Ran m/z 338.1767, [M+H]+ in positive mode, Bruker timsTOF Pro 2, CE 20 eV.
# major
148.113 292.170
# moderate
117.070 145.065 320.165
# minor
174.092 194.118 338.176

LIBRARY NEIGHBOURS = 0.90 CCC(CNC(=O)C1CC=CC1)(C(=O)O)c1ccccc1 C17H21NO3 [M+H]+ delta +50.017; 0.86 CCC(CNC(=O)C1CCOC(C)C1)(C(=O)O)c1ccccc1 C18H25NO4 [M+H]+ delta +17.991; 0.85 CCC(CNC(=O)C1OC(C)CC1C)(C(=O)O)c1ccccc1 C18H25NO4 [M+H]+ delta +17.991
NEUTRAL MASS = 337.1678
FORMULA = C21H23NO3
PRECURSOR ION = C21H24NO3+
FRAGMENTS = 320.165 C21H22NO2+, 292.170 C20H22NO+, 148.113 C10H14N+
SMILES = CCC(CNC(=O)C1Cc2ccccc2C1)(C(=O)O)c1ccccc1
